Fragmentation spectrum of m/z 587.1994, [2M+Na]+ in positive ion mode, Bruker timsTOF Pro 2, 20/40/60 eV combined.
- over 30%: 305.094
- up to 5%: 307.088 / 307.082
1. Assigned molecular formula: C13H18N2O3S
